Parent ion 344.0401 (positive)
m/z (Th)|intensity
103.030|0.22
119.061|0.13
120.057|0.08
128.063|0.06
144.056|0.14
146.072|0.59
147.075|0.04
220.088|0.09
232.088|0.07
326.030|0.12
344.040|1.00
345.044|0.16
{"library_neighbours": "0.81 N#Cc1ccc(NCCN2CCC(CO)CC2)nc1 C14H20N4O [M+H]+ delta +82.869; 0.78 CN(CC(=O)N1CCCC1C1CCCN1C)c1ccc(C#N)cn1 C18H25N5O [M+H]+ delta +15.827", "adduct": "[M+H]+", "formula": "C16H14BrN3O", "precursor_ion": "C16H15BrN3O+", "fragments": "146.072 C8H8N3+; 144.056 C8H6N3+; 103.030 C6H3N2+", "smiles": "N#Cc1ccc(N2CCOC(c3ccccc3Br)C2)nc1", "instrument": "Bruker timsTOF Pro 2", "collision_energy": "stepped 20/40/60 eV", "ccs": "170.8"}
